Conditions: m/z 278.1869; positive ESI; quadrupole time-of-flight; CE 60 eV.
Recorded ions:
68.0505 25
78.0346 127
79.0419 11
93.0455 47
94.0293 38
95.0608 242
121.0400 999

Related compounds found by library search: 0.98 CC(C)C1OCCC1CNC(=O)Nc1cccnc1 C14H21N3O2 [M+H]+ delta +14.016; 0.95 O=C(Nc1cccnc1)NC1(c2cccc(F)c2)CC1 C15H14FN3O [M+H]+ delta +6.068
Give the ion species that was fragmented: [M+H]+
Mass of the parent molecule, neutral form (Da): 277.1790
Which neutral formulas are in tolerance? C8H23N9S (-0.3 ppm), C12H24FN3O3 (-2.0 ppm), C15H23N3O2 (+2.2 ppm), C8H20FN9O (+7.7 ppm); 7 CHNOPSFCl formulas within 10 ppm
Chemical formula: C15H23N3O2
What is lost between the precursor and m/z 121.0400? C9H19NO
Rings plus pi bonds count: 6
Name: 3-{[(2S,3R)-2-tert-butyloxolan-3-yl]methyl}-1-(pyridin-3-yl)urea
Propose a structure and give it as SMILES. c1ccc(NC(=O)NCC2CCOC2C(C)(C)C)cn1
